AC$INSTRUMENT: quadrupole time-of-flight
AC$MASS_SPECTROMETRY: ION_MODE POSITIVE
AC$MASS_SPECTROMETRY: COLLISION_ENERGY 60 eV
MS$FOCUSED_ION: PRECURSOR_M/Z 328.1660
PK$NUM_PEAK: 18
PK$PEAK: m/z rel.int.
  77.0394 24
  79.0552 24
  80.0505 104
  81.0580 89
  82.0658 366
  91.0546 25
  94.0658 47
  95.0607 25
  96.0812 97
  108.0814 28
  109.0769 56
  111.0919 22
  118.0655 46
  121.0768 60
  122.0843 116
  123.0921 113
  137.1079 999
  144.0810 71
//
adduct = [M+H]+
formula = C18H21N3O3
diagnostic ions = 91.0546 = benzyl/tropylium
smiles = Cc1nn(C)c(C)c1C(C)C(=O)N1CC(C(=O)O)c2ccccc21
